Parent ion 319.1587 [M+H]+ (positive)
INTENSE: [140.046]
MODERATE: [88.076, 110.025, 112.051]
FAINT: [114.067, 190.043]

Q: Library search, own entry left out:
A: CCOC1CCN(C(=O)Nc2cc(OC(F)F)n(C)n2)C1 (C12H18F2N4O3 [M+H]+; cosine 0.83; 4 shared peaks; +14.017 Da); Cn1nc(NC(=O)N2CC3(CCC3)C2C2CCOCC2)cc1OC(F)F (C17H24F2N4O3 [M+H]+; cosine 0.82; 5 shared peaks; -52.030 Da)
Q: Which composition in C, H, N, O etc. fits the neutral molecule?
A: C13H20F2N4O3
Q: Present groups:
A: urea, pyrazole
Q: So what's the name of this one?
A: rac-(2R,7S)-N-[5-(difluoromethoxy)-1-methyl-1H-pyrazol-3-yl]-2,7-dimethyl-1,4-oxazepane-4-carboxamide
Q: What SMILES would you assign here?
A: CC1CCN(C(=O)Nc2cc(OC(F)F)n(C)n2)CC(C)O1
Q: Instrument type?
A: Bruker timsTOF Pro 2
Q: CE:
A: 60 eV
Q: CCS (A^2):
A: 174.0
